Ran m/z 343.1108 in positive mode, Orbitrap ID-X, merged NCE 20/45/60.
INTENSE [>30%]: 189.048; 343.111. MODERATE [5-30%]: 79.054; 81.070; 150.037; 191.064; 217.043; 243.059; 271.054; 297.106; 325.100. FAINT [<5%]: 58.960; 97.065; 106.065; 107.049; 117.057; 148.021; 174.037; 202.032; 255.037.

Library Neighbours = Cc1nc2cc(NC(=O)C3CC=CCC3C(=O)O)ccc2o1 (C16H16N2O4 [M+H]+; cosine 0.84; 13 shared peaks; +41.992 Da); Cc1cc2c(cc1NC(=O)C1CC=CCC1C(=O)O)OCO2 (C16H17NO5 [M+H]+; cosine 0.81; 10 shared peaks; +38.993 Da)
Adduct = [M+H]+
Neutral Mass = 342.1038
Formula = C18H18N2O3S
Groups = carboxylic acid, amide, benzene ring, thiazole
Smiles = Cc1nc(-c2ccc(NC(=O)C3CC=CCC3C(=O)O)cc2)cs1
